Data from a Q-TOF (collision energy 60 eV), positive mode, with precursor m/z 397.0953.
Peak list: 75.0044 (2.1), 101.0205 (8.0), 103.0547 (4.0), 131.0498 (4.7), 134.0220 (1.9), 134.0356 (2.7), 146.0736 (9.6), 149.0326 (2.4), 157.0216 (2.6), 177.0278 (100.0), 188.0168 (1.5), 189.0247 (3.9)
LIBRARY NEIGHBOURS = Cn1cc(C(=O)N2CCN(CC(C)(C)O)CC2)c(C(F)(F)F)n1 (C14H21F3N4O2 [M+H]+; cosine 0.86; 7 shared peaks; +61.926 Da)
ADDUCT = [M+H]+
FORMULA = C17H15F3N4O2S
FRAGMENTS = 177.0278 C6H4F3N2O+
SMILES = c1cc(OC)ccc1-c1nc(NC(=O)c2cn(C)nc2C(F)(F)F)sc1C
NAME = N-[4-(4-methoxyphenyl)-5-methyl-1,3-thiazol-2-yl]-1-methyl-3-(trifluoromethyl)-1H-pyrazole-4-carboxamide
